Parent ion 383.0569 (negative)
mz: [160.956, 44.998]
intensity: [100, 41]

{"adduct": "[M+HCOO]-", "neutral_mass": "338.0589", "candidate_formulas": "C16H16Cl2N2O2 (-0.6 ppm), C22H10O4 (+2.3 ppm), C12H17ClFN2O4P (-3.4 ppm); 60 CHNOPSFCl formulas within 5 ppm", "formula": "C16H16Cl2N2O2", "fragments": "160.956 C6H3Cl2O-", "smiles": "O(CCCC(=O)NCc1ccncc1)c1ccc(Cl)cc1Cl", "instrument": "Orbitrap ID-X", "collision_energy": "15% (normalized)"}
